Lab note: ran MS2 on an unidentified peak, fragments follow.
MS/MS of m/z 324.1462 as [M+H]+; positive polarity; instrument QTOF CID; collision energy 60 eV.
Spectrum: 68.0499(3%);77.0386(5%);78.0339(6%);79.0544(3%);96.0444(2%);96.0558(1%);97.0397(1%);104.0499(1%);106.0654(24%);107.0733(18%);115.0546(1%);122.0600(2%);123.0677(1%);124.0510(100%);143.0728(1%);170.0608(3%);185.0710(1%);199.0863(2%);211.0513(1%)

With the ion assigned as [M+H]+, the free molecule has mass 324.1462 - 1.0073 = 323.1389.
Elemental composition C17H17N5O2 (+2.2 ppm, RDBE 12), picked from 35 formulas within 10 ppm.
Which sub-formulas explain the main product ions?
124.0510 C5H6N3O+, loss of C12H12N2O
107.0733 C7H9N+, loss of C10H9N4O2
106.0654 C7H8N+, loss of C10H10N4O2
78.0339 C5H4N+, loss of C12H14N4O2
77.0386 C6H5+, loss of C11H13N5O2; phenyl
Candidate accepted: N(C)(C(=O)c1cnn(C)c1N)c1ccc(Oc2ccccn2)cc1, C17H17N5O2.
